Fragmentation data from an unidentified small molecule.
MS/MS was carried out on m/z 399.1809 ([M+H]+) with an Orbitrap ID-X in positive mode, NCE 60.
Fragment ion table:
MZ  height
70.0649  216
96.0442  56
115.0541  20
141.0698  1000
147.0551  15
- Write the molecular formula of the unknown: C24H22N4O2
- Identify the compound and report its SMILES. n1cc(OC2CCN(C(=O)NCc3cccc4ccccc34)C2)nc2ccccc12
